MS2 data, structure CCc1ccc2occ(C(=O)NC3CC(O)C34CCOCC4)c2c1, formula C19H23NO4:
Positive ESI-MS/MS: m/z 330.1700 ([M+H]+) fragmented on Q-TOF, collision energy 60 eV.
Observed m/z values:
```text
173.0600: I = 100 (C11H9O2+)
158.0363: I = 11 (C10H6O2+)
130.0419: I = 44 (C9H6O+)
127.0548: I = 2 (C10H7+)
117.0704: I = 14 (C9H9+)
115.0548: I = 39 (C9H7+)
102.0467: I = 10 (C8H6+)
91.0548: I = 22 (C7H7+)
77.0389: I = 2 (C6H5+)
```
Ion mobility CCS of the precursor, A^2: 179.7
